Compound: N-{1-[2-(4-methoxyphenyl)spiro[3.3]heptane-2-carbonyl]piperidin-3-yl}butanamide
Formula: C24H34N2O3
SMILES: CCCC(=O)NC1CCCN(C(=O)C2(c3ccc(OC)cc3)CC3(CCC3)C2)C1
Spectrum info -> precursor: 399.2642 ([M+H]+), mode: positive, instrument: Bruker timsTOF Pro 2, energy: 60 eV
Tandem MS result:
• (77.0395 12) C6H5+
• (91.0550 28) C7H7+
• (115.0548 14) C9H7+
• (116.0618 9) C9H8+
• (121.0651 100) C8H9O+
• (127.0548 20) C10H7+
• (128.0625 16) C10H8+
• (129.0702 25) C10H9+
• (133.0654 34) C9H9O+
• (141.0706 9) C11H9+
• (144.0578 56) C10H8O+
• (146.0722 11) C10H10O+
• (147.0810 18) C10H11O+
• (157.0660 8) C11H9O+
• (158.0731 42) C11H10O+
• (159.0808 74) C11H11O+
• (160.0881 26) C11H12O+
• (171.0819 8) C12H11O+
• (172.0890 15) C12H12O+
• (173.0968 25) C12H13O+
Ion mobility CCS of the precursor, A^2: 196.7
